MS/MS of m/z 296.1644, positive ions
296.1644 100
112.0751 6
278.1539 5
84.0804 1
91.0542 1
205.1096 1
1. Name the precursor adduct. [M+H]+
2. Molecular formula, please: C19H21NO2
3. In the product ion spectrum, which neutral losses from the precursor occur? H2O (water) to 278.1539
4. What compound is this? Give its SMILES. O=C(c1ccc(OCc2ccccc2)cc1)C1CCNCC1
5. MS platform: Orbitrap ID-X
6. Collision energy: 20% (normalized)
